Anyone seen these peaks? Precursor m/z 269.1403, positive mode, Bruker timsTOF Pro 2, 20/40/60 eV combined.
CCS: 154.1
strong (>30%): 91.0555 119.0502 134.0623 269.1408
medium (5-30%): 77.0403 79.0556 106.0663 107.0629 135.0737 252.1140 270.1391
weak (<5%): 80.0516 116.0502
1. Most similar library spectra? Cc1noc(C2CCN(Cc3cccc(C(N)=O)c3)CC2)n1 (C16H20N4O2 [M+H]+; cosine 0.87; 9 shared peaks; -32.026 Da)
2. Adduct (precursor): [M+H]+
3. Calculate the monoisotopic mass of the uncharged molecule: 268.1324
4. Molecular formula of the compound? C15H16N4O
5. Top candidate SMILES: NC(=O)c1cccc(CN2CCc3cncnc3C2)c1
